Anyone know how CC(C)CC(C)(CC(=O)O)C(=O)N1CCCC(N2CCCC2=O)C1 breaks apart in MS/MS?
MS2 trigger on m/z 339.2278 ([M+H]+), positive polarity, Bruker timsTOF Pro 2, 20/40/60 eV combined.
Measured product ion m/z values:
m/z (Th)	Int.	label
83.0866	7.2	C6H11+
84.0816	34.8	C5H10N+
86.0605	2.2	C4H8NO+
98.0603	3.7	C5H8NO+
107.0861	2.2	C8H11+
110.0609	2.6	C6H8NO+
125.0963	8.0	C8H13O+
169.1342	76.2	C9H17N2O+
195.1134	7.6	C10H15N2O2+
293.2237	6.4	C17H29N2O2+
321.2180	100.0	C18H29N2O3+
